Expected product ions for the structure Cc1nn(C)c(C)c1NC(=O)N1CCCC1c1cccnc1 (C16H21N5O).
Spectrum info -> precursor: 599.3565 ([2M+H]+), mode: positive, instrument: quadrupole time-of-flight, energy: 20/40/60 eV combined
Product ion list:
132.082 5 C9H10N+
149.109 21 C9H13N2+
152.083 41 C7H10N3O+
300.182 100 C16H22N5O+
